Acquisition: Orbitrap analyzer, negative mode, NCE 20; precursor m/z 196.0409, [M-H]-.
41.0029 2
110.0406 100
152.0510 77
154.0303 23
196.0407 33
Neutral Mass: 197.0488
Formula: C9H8FNO3
Precursor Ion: C9H7FNO3-
Fragments: 154.0303 C7H5FNO2-, 152.0510 C8H7FNO-, 110.0406 C6H5FN-
Neutral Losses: C2H2O (ketene) to 154.0303, CO2 (carbon dioxide) to 152.0510
Name: 2-Acetamido-4-fluorobenzoic acid
Smiles: OC(=O)c1ccc(F)cc1NC(C)=O
